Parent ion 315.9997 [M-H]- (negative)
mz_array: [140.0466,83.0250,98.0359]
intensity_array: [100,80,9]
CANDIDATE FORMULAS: C8H13ClNO8P (+0.8 ppm), C6H7ClF3N7OS (-1.2 ppm), C9H17ClNO3PS2 (-2.0 ppm), C11H12ClN3O2S2 (+3.2 ppm), C10H12N3O3PS2 (+3.8 ppm); 36 CHNOPSFCl formulas within 5 ppm
FORMULA: C11H12ClN3O2S2
FRAGMENTS: 140.0466 C5H6N3O2-; 98.0359 C3H4N3O-; 83.0250 C3H3N2O-
SMILES: c1cc(Cl)sc1C1(C)SC(NC(C)=O)=NN1C(C)=O
INSTRUMENT: Orbitrap ID-X
COLLISION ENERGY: NCE 30%
